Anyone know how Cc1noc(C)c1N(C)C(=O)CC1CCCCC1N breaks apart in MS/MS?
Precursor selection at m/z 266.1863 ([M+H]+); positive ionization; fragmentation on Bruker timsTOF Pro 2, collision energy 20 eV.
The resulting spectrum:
peak_mz | rel_int | Ion
--- | --- | ---
81.0704 | 6.0 | C6H9+
86.0603 | 19.2 | C4H8NO+
95.0862 | 10.0 | C7H11+
123.0811 | 6.2 | C8H11O+
127.0873 | 21.8 | C6H11N2O+
140.1075 | 44.0 | C8H14NO+
153.0665 | 2.4 | C7H9N2O2+
166.1234 | 27.4 | 
208.1341 | 53.4 | C12H18NO2+
249.1602 | 100.0 | C14H21N2O2+
266.1872 | 71.7 | C14H24N3O2+
